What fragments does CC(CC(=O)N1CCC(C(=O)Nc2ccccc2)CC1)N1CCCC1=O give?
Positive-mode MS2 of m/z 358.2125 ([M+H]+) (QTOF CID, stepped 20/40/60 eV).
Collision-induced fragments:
minor, ≤ 5 %: 84.0819. moderate, 5–30 %: 86.0615, 358.2138. major, > 30 %: 112.0768, 154.0871.
Collision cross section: 185.3
